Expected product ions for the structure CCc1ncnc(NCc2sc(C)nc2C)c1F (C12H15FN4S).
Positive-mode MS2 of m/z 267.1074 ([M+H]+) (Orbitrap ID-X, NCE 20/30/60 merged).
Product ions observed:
m/z & INTENSITY & assignment \\
44.979 & 9 &  \\
85.010 & 34 &  \\
126.037 & 72 & C6H8NS+ \\
127.054 & 23 &  \\
142.077 & 100 & C6H9FN3+ \\
267.108 & 15 & C12H16FN4S+ \\
